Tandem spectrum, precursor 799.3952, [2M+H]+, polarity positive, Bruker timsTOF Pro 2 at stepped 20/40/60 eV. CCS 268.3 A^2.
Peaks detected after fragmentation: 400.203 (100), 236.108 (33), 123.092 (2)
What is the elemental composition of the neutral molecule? C25H25N3O2. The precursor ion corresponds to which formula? C50H51N6O4+. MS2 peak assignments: 400.203 C25H26N3O2+, 236.108 C16H14NO+. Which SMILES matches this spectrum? COc1ccc(-c2[nH]c3ccccc3c2CCC(=O)NC(C)c2ccncc2)cc1.
